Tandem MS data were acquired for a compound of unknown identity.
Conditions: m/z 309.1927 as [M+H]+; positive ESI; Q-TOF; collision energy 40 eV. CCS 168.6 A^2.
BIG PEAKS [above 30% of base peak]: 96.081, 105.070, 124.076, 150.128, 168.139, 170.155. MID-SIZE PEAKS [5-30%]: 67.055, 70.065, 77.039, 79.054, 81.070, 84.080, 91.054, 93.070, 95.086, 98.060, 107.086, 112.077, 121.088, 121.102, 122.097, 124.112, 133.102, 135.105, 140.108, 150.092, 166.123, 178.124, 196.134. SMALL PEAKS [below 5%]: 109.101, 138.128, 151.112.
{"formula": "C15H24N4O3", "smiles": "Cc1nonc1CNC(=O)N1CCCC(CC2CCOC2)C1", "name": "N-[(4-methyl-1,2,5-oxadiazol-3-yl)methyl]-3-[(oxolan-3-yl)methyl]piperidine-1-carboxamide"}
